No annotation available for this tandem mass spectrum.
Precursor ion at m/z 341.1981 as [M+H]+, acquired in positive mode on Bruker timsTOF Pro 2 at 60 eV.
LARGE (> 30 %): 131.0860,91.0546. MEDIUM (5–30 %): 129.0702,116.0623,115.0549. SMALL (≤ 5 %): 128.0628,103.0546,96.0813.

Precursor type [M+H]+; M(neutral) = 341.1981 - 1.0073 = 340.1908 Da.
Mass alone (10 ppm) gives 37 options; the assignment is C19H24N4O2, error +2.6 ppm, RDBE 10.
My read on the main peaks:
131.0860 C10H11+, loss of C9H14N4O2
129.0702 C10H9+, loss of C9H16N4O2
128.0628 C10H8+, loss of C9H17N4O2
116.0623 C9H8+, loss of C10H17N4O2
115.0549 C9H7+, loss of C10H18N4O2
103.0546 C8H7+, loss of C11H18N4O2
91.0546 C7H7+, loss of C12H18N4O2
Pieces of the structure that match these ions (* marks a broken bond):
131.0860 *C1(c2ccccc2C)CC1
129.0702 *C1(c2ccccc2C)CC1
116.0623 *c1ccccc1C1(*)CC1
115.0549 *c1ccccc1C1(*)CC1
All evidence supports C19H24N4O2 with the connectivity Cc1ccccc1C1(C(=O)N2CCCC(O)(Cn3ccnn3)C2)CC1.
